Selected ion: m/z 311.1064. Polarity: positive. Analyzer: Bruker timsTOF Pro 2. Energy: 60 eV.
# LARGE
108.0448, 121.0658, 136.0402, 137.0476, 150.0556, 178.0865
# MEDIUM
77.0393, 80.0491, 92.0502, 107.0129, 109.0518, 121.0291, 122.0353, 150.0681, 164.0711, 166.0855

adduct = [M+H]+
formula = C14H18N2O4S
smiles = O=C(CCSCC(N)=O)Nc1ccc2c(c1)OCCCO2
